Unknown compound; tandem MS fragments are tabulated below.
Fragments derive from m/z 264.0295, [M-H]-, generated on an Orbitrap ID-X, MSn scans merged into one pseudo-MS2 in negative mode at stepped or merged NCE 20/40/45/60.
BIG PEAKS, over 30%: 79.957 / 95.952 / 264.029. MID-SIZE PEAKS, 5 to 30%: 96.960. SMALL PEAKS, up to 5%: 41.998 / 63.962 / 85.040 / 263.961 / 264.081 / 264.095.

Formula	C7H11N3O6S
Name	Avibactam
Smiles	NC(=O)C1CCC2CN1C(=O)N2OS(=O)(=O)O
